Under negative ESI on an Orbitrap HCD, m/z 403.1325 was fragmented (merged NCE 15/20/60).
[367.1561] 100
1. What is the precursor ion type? [M+Cl]-
2. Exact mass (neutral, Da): 368.1637
3. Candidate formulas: C9H23F3N6O6 (0.0 ppm), C23H20N4O (-1.7 ppm), C18H20F4N4 (+1.9 ppm), C20H29FOS2 (-3.5 ppm), C16H26F2O7 (-4.2 ppm); 35 CHNOPSFCl formulas within 5 ppm
4. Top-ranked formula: C23H20N4O
5. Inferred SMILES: Cc1nc2nccc(C(=O)N3CCc4ccccc4C3c3ccccc3)c2[nH]1
